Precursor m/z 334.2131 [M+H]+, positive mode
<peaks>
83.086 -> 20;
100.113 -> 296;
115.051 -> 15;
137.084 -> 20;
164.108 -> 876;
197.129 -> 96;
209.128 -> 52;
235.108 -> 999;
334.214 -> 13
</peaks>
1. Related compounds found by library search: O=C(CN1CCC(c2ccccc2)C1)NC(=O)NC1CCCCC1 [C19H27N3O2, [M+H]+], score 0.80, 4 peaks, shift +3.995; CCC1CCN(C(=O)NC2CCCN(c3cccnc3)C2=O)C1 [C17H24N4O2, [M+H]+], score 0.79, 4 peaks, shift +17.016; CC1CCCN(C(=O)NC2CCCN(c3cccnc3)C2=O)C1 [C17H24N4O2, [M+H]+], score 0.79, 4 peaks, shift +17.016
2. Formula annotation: C18H27N3O3
3. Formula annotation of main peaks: 235.108 C12H15N2O3+; 209.128 C11H17N2O2+; 197.129 C10H17N2O2+; 164.108 C10H14NO+; 100.113 C6H14N+
4. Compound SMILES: CCOc1ccccc1NC(C)C(=O)NC(=O)NC1CCCCC1
5. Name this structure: 1-cyclohexyl-3-{2-[(2-ethoxyphenyl)amino]propanoyl}urea
6. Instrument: Bruker timsTOF Pro 2
7. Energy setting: 20 eV
8. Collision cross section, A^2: 187.5
